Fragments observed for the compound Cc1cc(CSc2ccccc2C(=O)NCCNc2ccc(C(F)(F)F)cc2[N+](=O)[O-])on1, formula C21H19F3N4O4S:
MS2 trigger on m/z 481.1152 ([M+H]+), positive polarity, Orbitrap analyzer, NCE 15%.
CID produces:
big peaks [over 30%] | 275.085 [C14H15N2O2S+],250.053,249.069 [C12H13N2O2S+],232.043 [C12H10NO2S+]
mid-size peaks [5 to 30%] | 481.115 [C21H20F3N4O4S+],461.108 [C21H19F2N4O4S+],187.060,178.032
